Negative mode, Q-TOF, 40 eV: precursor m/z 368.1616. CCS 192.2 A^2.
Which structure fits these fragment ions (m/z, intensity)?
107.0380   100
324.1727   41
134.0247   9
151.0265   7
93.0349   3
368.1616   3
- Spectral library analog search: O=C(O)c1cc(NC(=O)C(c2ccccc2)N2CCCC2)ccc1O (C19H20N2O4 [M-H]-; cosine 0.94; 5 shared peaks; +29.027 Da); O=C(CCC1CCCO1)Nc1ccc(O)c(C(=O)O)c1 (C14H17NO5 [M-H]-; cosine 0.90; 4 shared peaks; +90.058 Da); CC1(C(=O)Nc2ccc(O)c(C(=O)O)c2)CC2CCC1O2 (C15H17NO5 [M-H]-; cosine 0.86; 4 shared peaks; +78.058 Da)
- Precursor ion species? [M-H]-
- Neutral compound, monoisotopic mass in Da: 369.1689
- Give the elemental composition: C20H23N3O4
- Canonical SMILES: CN1CCN(C(C(=O)Nc2ccc(O)c(C(=O)O)c2)c2ccccc2)CC1
